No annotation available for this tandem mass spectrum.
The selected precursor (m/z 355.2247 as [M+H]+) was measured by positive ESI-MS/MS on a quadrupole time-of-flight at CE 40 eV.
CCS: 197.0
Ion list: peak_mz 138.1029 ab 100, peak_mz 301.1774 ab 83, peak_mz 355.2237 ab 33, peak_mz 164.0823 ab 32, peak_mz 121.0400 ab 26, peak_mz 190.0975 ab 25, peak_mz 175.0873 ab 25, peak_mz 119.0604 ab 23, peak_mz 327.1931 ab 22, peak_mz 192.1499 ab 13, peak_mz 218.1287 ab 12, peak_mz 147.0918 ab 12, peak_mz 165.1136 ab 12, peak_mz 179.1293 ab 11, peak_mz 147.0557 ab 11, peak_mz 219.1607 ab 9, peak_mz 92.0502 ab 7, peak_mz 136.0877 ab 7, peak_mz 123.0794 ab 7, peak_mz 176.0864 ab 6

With [M+H]+ as the ion type, we get M = 355.2247 - 1.0073 = 354.2174.
Mass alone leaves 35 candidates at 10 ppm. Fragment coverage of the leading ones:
C11H28ClFN10 +0.9 ppm, 57%
C16H27FN6O2 -1.5 ppm, 81%
C19H26N6O +1.7 ppm, 97%
C17H31N4O2P -2.9 ppm, 80%
C16H30N6OS -7.8 ppm, 73%
Result: C19H26N6O explains the most MS/MS signal at +1.7 ppm, RDBE 10.
With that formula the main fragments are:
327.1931 C17H23N6O+, loss of ethylene (C2H4)
301.1774 C15H21N6O+, loss of C4H6
192.1499 C11H18N3+, loss of C8H9N3O
190.0975 C10H12N3O+, loss of C9H15N3
175.0873 C10H11N2O+, loss of C9H16N4
164.0823 C8H10N3O+, loss of C11H17N3
138.1029 C7H12N3+, loss of C12H15N3O
121.0400 C6H5N2O+, loss of C13H22N4
119.0604 C7H7N2+, loss of C12H20N4O
Likely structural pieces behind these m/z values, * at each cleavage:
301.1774 *Nc1cc(C(=O)N2CCn3c(C(C)C)nnc3C2C)ccn1
190.0975 *N(*)C(=O)c1ccnc(NC2CCC2)c1
175.0873 *C(=O)c1ccnc(NC2CCC2)c1
121.0400 *Nc1cc(C(*)=O)ccn1
These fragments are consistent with N-cyclobutyl-4-[8-methyl-3-(propan-2-yl)-5H,6H,7H,8H-[1,2,4]triazolo[4,3-a]pyrazine-7-carbonyl]pyridin-2-amine, C19H26N6O (CC(C)c1nnc2n1CCN(C(=O)c1ccnc(NC3CCC3)c1)C2C).
